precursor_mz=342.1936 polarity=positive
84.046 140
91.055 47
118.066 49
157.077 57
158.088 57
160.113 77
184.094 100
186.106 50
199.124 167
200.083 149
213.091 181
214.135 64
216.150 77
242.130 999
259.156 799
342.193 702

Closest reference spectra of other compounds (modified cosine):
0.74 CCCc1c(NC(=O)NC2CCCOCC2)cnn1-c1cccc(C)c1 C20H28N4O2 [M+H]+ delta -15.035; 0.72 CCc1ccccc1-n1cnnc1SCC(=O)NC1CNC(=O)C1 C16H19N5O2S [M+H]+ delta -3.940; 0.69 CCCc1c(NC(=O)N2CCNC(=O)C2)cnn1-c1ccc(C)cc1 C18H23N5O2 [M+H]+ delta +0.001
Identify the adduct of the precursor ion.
[M+H]+
Identify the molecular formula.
C18H23N5O2
Calc. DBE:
10
Inferred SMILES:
CCCc1c(NC(=O)NC2CNC(=O)C2)cnn1-c1ccc(C)cc1
Instrument:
Bruker timsTOF Pro 2
Which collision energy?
20/40/60 eV combined
CCS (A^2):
190.3
